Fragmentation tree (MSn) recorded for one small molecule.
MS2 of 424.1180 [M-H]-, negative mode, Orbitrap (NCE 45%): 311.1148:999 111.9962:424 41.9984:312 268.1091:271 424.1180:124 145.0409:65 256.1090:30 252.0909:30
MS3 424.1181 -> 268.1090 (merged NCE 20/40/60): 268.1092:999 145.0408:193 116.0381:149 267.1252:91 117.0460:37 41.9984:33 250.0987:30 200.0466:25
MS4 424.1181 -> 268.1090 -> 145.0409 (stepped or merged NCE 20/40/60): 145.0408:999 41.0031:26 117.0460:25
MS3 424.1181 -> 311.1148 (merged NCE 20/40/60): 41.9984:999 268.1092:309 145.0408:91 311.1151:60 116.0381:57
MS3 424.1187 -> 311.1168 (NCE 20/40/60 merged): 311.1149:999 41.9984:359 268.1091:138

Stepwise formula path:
C21H19ClN5O3- -(C6H5ClN2O)-> C15H14N3O2- -(C7H9NO)-> C8H5N2O-
C21H19ClN5O3- -(C5H4ClN)-> C16H15N4O3-
C21H19ClN5O3- -(C5H4ClN)-> C16H15N4O3-
Write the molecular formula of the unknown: C21H20ClN5O3. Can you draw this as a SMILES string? O=C(NCC1CCCN(C(=O)c2n[nH]c3ccccc3c2=O)C1)c1ccncc1Cl.
